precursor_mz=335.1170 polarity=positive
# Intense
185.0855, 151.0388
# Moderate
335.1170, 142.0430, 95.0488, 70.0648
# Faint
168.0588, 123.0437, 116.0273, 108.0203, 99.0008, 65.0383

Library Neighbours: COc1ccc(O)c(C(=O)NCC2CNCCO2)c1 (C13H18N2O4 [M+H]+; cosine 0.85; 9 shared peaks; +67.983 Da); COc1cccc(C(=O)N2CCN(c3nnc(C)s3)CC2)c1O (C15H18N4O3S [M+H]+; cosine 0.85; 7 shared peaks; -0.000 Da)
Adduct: [M+H]+
Neutral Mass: 334.1100
Formula: C15H18N4O3S
Fragments: 185.0855 C7H13N4S+; 151.0388 C8H7O3+; 142.0430 C5H8N3S+; 95.0488 C6H7O+; 70.0648 C4H8N+
Smiles: C1CN(C(=O)c2ccc(OC)cc2O)CCN1c1nnc(C)s1
Instrument: Orbitrap ID-X
Collision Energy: merged NCE 15/20/30/60
